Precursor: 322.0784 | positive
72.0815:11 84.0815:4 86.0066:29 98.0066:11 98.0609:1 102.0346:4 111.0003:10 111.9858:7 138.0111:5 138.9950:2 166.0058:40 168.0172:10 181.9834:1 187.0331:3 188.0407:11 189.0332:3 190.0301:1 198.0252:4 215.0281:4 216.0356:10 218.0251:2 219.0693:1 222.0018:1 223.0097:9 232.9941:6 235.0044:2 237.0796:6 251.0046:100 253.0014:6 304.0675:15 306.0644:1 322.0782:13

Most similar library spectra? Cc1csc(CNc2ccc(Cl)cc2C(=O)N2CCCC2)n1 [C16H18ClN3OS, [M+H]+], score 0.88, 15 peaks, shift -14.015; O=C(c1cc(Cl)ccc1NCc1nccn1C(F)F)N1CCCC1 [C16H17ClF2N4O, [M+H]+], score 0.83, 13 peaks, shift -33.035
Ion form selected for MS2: [M+H]+
Neutral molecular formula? C15H16ClN3OS
What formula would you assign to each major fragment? 304.0675 C15H15ClN3S+; 251.0046 C11H8ClN2OS+; 188.0407 C10H8N2S+; 166.0058 C8H5ClNO+; 111.0003 C6H4Cl+; 98.0066 C4H4NS+; 86.0066 C3H4NS+; 72.0815 C4H10N+
Characteristic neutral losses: H2O (water) to 304.0675; C4H9N (pyrrolidine) to 251.0046
What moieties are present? amide; aniline nitrogen; benzene ring; pyrrolidine; thiazole; aryl chloride
Assigned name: 4-chloro-2-(pyrrolidine-1-carbonyl)-N-[(1,3-thiazol-2-yl)methyl]aniline
Please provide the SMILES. C1CCCN1C(=O)c1cc(Cl)ccc1NCc1nccs1
Which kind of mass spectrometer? Bruker timsTOF Pro 2
Collision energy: 20/40/60 eV combined
CCS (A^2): 173.3
